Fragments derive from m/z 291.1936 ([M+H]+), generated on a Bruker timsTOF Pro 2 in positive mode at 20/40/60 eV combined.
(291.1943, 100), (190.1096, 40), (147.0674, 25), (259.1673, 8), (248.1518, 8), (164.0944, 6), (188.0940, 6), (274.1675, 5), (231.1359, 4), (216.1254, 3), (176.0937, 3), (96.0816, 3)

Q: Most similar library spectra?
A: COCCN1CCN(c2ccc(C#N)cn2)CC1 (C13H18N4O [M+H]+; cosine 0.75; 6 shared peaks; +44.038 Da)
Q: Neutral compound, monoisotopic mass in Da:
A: 290.1855
Q: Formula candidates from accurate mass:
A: C14H22N6O (+2.8 ppm), C13H27ClN4O (-3.5 ppm), C19H24F2 (+5.9 ppm), C18H26O3 (-6.4 ppm); 13 CHNOPSFCl formulas within 10 ppm
Q: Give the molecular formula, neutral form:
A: C14H22N6O
Q: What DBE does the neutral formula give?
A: 7
Q: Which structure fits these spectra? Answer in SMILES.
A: COCCC1CNCCN1c1nc(C)nc2c1cnn2C
